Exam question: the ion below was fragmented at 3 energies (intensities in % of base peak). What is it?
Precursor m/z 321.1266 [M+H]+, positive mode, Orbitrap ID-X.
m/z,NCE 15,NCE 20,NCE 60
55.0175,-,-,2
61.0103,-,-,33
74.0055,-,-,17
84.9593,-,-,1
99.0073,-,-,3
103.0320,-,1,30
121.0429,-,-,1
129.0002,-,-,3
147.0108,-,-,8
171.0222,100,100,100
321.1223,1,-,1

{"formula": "C16H20N2O3S", "smiles": "CCCOc1ccc(Cc2c(O)nc(SC)[nH]c2=O)cc1C"}
